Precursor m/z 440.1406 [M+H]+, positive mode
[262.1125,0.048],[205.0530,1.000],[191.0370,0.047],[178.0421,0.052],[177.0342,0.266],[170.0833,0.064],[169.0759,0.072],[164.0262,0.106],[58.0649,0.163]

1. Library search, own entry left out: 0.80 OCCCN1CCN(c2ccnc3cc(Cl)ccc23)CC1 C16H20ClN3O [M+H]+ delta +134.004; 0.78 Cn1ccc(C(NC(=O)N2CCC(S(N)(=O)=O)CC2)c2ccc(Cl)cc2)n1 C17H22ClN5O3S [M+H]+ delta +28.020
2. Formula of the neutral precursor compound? C23H23Cl2N5
3. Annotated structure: CN(CCNc1ccnc2cc(Cl)ccc12)CCNc1ccnc2cc(Cl)ccc12
4. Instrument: Orbitrap ID-X
5. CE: NCE 60
